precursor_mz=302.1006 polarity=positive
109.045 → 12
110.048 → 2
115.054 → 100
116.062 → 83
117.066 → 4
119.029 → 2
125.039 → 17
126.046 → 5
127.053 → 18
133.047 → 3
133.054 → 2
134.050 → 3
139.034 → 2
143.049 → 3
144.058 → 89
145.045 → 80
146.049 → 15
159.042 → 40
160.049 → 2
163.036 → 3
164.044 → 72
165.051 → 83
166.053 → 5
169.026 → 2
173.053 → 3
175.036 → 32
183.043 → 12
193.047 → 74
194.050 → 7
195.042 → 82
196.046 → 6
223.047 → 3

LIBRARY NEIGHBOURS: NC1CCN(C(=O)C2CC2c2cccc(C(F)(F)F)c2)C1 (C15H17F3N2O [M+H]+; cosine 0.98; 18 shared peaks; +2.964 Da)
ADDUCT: [M+H]+
NEUTRAL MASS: 301.0926
CANDIDATE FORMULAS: C14H14F3NO3 (+2.5 ppm), C20H15NS (+2.7 ppm), C14H17F2NO2S (-4.9 ppm), C12H14ClF2N5 (+9.1 ppm); 44 CHNOPSFCl formulas within 10 ppm
FORMULA: C14H14F3NO3
GROUPS: carboxylic acid; amide; benzene ring; trifluoromethyl
SMILES: O=C(O)CCNC(=O)C1CC1c1cccc(C(F)(F)F)c1
NAME: 3-({2-[3-(trifluoromethyl)phenyl]cyclopropyl}formamido)propanoic acid
INSTRUMENT: Bruker timsTOF Pro 2
COLLISION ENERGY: 60 eV
CCS: 172.3
